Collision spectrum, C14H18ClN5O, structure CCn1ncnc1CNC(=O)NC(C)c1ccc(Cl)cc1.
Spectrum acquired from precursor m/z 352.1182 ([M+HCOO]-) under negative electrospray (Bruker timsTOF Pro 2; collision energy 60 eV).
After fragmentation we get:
68.026	18
69.045	12
81.034	16
97.052	100
111.001	81
120.032	3
144.045	6
164.983	2
165.000	13
180.021	6
191.028	6
280.033	4
